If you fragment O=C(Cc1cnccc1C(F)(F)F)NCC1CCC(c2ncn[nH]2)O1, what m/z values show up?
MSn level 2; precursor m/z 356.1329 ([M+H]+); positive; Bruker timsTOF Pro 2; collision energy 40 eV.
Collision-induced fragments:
small peaks (below 5%):
82.0657 [C5H8N+], 92.0504, 96.0568, 107.0614, 140.0314, 205.0593 [C8H8F3N2O+]
mid-size peaks (5-30%):
98.0356, 108.0564, 110.0726, 122.0723, 124.0879, 151.0990, 169.1089 [C7H13N4O+]
big peaks (above 30% of base peak):
134.0721, 152.0826, 160.0377 [C7H5F3N+], 188.0324 [C8H5F3NO+]
Collision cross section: 175.2
